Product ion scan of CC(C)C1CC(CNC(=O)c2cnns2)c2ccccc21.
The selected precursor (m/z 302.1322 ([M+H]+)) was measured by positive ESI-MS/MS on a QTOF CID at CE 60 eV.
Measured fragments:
87.0019 / 1.00 [C2H3N2S+] | 91.0547 / 0.20 [C7H7+] | 115.0555 / 0.21 [C9H7+] | 117.0702 / 0.18 [C9H9+] | 128.0621 / 0.05 [C10H8+] | 131.0860 / 0.04 [C10H11+]
